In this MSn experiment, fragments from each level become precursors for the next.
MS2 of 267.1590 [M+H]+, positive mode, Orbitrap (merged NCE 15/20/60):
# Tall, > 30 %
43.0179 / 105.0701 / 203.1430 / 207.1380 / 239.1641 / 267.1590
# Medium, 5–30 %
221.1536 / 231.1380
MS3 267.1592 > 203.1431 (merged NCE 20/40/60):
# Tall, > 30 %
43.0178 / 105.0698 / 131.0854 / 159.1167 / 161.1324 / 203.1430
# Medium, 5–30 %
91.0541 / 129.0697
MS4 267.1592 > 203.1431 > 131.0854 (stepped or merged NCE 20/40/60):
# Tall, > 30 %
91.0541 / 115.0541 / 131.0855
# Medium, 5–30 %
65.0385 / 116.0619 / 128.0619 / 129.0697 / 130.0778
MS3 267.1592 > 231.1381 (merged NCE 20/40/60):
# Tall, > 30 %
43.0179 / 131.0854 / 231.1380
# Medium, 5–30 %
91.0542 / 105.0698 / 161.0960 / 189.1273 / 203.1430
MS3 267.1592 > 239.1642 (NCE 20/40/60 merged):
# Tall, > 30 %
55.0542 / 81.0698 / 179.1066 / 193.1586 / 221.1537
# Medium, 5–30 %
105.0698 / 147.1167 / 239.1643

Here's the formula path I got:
C15H23O4+ -(CH4O3)-> C14H19O+ -(C4H8O)-> C10H11+
C15H23O4+ -(H4O2)-> C15H19O2+
C15H23O4+ -(CO)-> C14H23O3+
formula	C15H22O4
class	Dioxolopyrans
np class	Terpenoids / Sesquiterpenoids
name	Deoxyartemisinin
smiles	O=C1OC2OC3(C)CCC4C(C)CCC(C1C)C24O3
